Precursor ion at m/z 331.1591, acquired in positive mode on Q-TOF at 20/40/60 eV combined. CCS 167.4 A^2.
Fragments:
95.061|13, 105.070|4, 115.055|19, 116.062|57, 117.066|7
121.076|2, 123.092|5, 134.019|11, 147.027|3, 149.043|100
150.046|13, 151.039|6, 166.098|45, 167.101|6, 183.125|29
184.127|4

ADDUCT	[M+H]+
FRAGMENTS	166.098 C8H12N3O+, 149.043 C9H9S+, 116.062 C9H8+
FORMULA	C17H22N4OS
RDBE	9
SMILES	Cc1[nH]ncc1CCCNC(=O)NC1CCSc2ccccc21
NAME	1-(3,4-dihydro-2H-1-benzothiopyran-4-yl)-3-[3-(5-methyl-1H-pyrazol-4-yl)propyl]urea
